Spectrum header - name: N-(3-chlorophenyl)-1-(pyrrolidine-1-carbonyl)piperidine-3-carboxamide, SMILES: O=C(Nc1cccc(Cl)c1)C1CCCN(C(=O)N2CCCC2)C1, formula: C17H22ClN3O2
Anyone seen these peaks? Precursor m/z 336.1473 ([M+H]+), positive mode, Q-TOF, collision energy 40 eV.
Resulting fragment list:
strong (>30%): 98.060 [C5H8NO+] 84.081 [C5H10N+]
medium (5-30%): 209.129 [C11H17N2O2+] 173.060 112.076 [C6H10NO+] 181.134 [C10H17N2O+] 110.060 [C6H8NO+] 221.084 [C12H14ClN2+] 237.079 [C12H14ClN2O+]
weak (<5%): 154.006 [C7H5ClNO+] 94.065 [C6H8N+] 186.115 [C12H14N2+] 265.074 [C13H14ClN2O2+] 117.070 70.066 [C4H8N+] 72.081 [C4H10N+]
